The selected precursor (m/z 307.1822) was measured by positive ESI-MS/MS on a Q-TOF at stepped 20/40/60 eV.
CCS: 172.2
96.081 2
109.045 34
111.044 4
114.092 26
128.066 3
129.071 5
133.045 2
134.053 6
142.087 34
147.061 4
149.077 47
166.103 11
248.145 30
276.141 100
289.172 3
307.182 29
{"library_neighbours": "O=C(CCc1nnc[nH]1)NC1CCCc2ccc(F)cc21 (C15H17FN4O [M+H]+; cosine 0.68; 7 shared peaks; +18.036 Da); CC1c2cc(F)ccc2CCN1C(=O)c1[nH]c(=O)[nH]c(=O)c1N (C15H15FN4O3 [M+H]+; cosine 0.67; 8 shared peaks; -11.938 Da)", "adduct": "[M+H]+", "candidate_formulas": "C19H27ClO (-0.4 ppm), C17H23FN2O2 (+1.9 ppm), C14H24F2N2O3 (-1.9 ppm); 18 CHNOPSFCl formulas within 10 ppm", "formula": "C17H23FN2O2", "neutral_losses": "CH5N (methylamine) to 276.141", "smiles": "CNC(=O)CCCCC(=O)N1CCCC1c1cccc(F)c1"}
